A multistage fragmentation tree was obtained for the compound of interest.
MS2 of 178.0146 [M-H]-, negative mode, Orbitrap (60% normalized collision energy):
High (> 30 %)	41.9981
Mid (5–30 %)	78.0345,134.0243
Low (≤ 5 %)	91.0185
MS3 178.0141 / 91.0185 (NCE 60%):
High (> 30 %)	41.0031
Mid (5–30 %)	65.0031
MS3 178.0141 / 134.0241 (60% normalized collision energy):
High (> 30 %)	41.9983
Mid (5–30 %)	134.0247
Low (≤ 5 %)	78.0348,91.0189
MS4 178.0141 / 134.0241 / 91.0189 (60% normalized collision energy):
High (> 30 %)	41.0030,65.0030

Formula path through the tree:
C8H4NO4-, minus CO2 gives C7H4NO2-, minus CHNO gives C6H3O-
Question: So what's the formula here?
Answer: C8H5NO4
Question: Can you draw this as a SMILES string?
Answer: O=C(O)c1cccc2[nH]c(=O)oc12
